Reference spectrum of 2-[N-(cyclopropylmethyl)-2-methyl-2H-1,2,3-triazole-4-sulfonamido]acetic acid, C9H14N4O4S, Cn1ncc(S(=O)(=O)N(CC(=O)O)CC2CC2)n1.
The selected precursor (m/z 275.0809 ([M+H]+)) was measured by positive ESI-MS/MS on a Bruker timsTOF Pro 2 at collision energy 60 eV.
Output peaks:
STRONG [> 30 %]	146.0024 [C3H4N3O2S+]
MEDIUM [5–30 %]	68.0499 [C4H6N+], 82.0651 [C5H8N+], 84.0810 [C5H10N+], 114.0560 [C5H8NO2+], 164.0115
WEAK [≤ 5 %]	102.0135 [C2H4N3S+]
Ion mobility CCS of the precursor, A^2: 155.5
